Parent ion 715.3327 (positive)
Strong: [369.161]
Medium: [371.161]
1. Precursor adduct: [2M+Na]+
2. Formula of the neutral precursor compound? C19H26N2O2S
3. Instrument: Bruker timsTOF Pro 2
4. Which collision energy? 40 eV
5. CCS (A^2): 264.8
